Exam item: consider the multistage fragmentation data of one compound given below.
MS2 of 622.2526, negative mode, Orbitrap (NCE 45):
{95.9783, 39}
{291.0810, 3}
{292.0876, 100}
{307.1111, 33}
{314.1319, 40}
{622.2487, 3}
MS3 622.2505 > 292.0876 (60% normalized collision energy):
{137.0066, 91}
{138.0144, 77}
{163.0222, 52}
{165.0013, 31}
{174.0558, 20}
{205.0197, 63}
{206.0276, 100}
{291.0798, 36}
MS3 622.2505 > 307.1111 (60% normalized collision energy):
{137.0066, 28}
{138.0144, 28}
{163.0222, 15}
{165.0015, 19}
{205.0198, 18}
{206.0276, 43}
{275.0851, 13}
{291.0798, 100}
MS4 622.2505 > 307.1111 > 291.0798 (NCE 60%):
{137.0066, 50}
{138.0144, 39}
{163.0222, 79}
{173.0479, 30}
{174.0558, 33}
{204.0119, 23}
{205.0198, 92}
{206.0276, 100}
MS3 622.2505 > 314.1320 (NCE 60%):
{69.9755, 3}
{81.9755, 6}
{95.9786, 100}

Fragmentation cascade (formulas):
C32H40N5O4S2- -(C17H21N3OS)-> C15H19N2O3S- -(CH4)-> C14H15N2O3S-
- which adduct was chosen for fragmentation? [M-H]-
- State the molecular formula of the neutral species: C32H41N5O4S2
- Predicted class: Toluenes
- Can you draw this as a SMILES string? COc1cc(C)c(Sc2cnc(NC(=O)c3ccc(CNC(C)C(C)(C)C)cc3)s2)cc1C(=O)N1CCN(C(C)=O)CC1
